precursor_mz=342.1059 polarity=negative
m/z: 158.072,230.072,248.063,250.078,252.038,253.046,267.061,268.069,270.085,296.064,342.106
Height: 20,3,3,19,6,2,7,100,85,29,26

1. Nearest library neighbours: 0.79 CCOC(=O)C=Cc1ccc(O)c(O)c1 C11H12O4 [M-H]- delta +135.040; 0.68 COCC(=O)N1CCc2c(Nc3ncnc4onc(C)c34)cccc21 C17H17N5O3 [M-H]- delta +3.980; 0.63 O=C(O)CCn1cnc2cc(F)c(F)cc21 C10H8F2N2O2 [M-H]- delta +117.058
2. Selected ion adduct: [M-H]-
3. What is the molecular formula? C18H15F2N3O2
4. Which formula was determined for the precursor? C18H14F2N3O2-
5. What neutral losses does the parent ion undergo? C2H6O (ethanol) to 296.064
6. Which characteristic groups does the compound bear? ester; aniline nitrogen; benzene ring; pyridine; aryl fluoride
7. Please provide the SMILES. c1cc(Nc2c(C(=O)OCC)cnc3nc(C)ccc23)cc(F)c1F
8. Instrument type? Orbitrap ID-X, MSn scans merged into one pseudo-MS2
9. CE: merged NCE 20/40/45/60
